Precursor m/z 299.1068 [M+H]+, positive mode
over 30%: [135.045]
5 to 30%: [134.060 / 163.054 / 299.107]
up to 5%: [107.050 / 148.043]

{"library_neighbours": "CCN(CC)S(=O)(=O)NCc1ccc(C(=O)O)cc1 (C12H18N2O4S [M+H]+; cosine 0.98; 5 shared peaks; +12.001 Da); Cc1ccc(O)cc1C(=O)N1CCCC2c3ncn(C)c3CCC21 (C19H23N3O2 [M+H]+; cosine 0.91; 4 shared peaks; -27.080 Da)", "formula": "C13H18N2O4S", "precursor_ion": "C13H19N2O4S+", "fragments": "135.045 C8H7O2+, 134.060 C8H8NO+, 107.050 C7H7O+", "smiles": "CC1CCN(S(=O)(=O)NCc2ccc(C(=O)O)cc2)C1", "instrument": "Bruker timsTOF Pro 2", "collision_energy": "20 eV", "ccs": "161.4"}
